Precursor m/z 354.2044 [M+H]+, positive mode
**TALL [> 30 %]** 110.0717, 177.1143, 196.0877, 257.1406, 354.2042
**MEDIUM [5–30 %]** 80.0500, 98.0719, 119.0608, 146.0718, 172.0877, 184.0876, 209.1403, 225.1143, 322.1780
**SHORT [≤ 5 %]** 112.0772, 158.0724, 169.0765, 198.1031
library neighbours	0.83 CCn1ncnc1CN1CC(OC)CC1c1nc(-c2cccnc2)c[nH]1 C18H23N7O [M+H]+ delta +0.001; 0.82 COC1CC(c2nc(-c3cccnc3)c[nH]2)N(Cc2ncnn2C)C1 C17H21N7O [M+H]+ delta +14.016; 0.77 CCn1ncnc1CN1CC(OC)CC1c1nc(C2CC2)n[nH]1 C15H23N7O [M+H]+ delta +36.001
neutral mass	353.1964
formula	C18H23N7O
rdbe	11
smiles	COC1CC(c2nc(-c3cccnc3)c[nH]2)N(Cc2nnc(C)n2C)C1
instrument	Bruker timsTOF Pro 2
collision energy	stepped 20/40/60 eV
ccs	186.6
